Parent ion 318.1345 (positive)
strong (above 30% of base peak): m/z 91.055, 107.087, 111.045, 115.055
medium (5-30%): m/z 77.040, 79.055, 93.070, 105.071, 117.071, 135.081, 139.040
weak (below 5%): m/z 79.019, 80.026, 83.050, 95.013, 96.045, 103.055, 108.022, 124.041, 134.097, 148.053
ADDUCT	[M+H]+
CANDIDATE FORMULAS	C9H21ClFN5O4 (+1.9 ppm), C17H19NO5 (+2.8 ppm), C12H20ClF4N3 (-3.0 ppm); 40 CHNOPSFCl formulas within 10 ppm
FORMULA	C17H19NO5
PRECURSOR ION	C17H20NO5+
GROUPS	carboxylic acid, amide, methoxy, benzene ring, furan
SMILES	COCc1ccc(C(=O)NC(C(=O)O)c2cccc(C)c2C)o1
INSTRUMENT	Bruker timsTOF Pro 2
COLLISION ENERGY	60 eV
CCS	258.5
